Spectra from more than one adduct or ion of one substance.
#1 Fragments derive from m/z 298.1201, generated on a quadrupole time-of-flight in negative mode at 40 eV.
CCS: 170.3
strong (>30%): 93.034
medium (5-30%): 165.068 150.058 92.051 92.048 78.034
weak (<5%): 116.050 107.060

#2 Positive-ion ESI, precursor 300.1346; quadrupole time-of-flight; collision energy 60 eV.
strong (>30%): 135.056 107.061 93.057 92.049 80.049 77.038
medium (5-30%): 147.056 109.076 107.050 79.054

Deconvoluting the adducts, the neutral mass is 299.1274 from 298.1201 as [M-H]-, 299.1273 from 300.1346 as [M+H]+.
formula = C16H17N3O3
fragments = from the [M-H]- precursor, 150.058 C8H8NO2-, 116.050 C8H6N-, 93.034 C6H5O-, 92.051 C6H6N-, 78.034 C5H4N-
smiles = O=C(CNC(=O)COc1ccccc1)NCc1cccnc1
name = 2-phenoxy-N-({[(pyridin-3-yl)methyl]carbamoyl}methyl)acetamide
